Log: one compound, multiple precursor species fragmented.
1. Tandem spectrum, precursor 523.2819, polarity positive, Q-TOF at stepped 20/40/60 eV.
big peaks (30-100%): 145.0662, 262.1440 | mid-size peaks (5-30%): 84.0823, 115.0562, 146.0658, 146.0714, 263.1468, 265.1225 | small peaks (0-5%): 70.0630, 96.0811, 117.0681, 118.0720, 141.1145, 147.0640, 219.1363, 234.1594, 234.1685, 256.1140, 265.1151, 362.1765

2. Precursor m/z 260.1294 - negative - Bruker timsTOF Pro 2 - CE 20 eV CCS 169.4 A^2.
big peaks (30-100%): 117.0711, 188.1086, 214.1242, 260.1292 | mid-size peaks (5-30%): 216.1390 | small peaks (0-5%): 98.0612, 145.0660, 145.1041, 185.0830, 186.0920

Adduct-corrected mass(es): 261.1373 from 523.2819 as [2M+H]+; 261.1367 from 260.1294 as [M-H]-.
Q: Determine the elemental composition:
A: C15H19NO3
Q: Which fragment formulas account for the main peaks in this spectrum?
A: from the [M-H]- precursor, 216.1390 C14H18NO-, 214.1242 C14H16NO-, 188.1086 C12H14NO-, 185.0830 C12H11NO-, 117.0711 C9H9-
Q: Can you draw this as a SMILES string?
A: CCN(C(=O)c1ccc2c(c1)CCC2)C(C)C(=O)O
Q: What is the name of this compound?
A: 2-[1-(2,3-dihydro-1H-inden-5-yl)-N-ethylformamido]propanoic acid
